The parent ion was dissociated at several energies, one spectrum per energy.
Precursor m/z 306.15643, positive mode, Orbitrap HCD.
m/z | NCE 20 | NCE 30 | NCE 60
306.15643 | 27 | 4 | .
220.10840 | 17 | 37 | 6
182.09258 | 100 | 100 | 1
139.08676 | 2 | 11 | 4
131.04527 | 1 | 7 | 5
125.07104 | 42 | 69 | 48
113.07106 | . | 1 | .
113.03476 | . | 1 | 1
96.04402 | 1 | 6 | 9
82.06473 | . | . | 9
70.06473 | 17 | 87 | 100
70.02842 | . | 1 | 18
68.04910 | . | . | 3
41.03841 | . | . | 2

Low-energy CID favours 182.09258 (C8H12N3O2+), whereas high-energy CID favours 70.06473 (C4H8N+).
Fragmented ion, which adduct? [M+H]+. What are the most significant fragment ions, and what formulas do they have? 220.10840 C11H14N3O2+, 182.09258 C8H12N3O2+, 139.08676 C7H11N2O+, 125.07104 C6H9N2O+, 70.06473 C4H8N+, 70.02842 C3H4NO+. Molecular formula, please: C14H19N5O3. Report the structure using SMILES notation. Cc1cc(C)nc(OC2CCN(C(=O)N3CCNC3=O)C2)n1.
